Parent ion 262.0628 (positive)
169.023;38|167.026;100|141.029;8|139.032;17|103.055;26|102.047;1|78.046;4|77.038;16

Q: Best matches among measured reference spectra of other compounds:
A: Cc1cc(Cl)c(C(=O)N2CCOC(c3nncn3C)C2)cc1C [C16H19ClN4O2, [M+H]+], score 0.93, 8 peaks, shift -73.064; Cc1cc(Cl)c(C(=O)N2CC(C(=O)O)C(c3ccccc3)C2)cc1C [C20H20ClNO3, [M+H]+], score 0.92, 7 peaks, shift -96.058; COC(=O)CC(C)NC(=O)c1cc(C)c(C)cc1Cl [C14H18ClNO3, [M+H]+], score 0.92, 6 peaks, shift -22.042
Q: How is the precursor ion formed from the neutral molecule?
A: [M+H-NH3]+
Q: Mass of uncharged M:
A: 278.0822
Q: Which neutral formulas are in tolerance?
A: C13H15N2O3P (+0.2 ppm), C14H15ClN2O2 (-0.5 ppm), C15H18OS2 (+7.8 ppm); 38 CHNOPSFCl formulas within 10 ppm
Q: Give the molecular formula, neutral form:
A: C14H15ClN2O2
Q: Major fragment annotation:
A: 167.026 C9H8ClO+, 139.032 C8H8Cl+, 103.055 C8H7+
Q: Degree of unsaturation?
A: 8
Q: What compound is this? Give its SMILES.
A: C#CCC(NC(=O)c1cc(C)c(C)cc1Cl)C(N)=O
Q: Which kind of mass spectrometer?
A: Bruker timsTOF Pro 2
Q: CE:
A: 20/40/60 eV combined
Q: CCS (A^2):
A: 154.9
